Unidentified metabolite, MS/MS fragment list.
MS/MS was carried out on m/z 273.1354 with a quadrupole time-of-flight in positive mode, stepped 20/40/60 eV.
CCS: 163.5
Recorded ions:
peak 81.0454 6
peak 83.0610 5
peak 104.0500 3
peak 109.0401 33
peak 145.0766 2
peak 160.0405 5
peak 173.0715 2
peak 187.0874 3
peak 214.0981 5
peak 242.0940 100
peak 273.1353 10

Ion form [M+H]+; neutral M computed as 273.1354 - 1.0073 = 272.1281.
My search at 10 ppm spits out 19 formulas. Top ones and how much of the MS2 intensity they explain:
C9H19F3N4S -0.5 ppm, 64%
C11H17FN4O3 -1.3 ppm, 89%
C6H18ClFN8O +1.9 ppm, 68%
C14H16N4O2 +2.9 ppm, 97%
Selected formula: C14H16N4O2 (error +2.9 ppm, RDBE 9).
Which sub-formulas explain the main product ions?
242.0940 C13H12N3O2+, loss of methylamine (CH5N)
214.0981 C12H12N3O+, loss of C2H5NO
160.0405 C9H6NO2+, loss of C5H11N3
109.0401 C5H5N2O+, loss of C9H12N2O
104.0500 C7H6N+, loss of C7H11N3O2
83.0610 C4H7N2+, loss of C10H10N2O2
81.0454 C4H5N2+, loss of C10H12N2O2
Solution: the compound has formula C14H16N4O2 and SMILES CNC(=O)c1ccc(C)c(NC(=O)c2cncn2C)c1.
